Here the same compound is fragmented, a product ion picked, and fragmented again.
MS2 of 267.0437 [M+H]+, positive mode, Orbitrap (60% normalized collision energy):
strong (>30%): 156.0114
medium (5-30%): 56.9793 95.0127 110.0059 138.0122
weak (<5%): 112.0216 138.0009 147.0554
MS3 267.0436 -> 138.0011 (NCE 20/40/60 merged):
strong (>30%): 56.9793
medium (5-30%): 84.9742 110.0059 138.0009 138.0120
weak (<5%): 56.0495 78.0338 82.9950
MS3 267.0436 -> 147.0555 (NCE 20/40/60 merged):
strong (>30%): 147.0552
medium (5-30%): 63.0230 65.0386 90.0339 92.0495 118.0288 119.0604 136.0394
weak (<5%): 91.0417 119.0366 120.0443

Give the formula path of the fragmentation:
C11H11N2O4S+ -(C5H7NO3)-> C6H4NOS+
Assigned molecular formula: C11H10N2O4S
Annotation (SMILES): O=C(O)c1csc(CCNC(=O)c2ccco2)n1
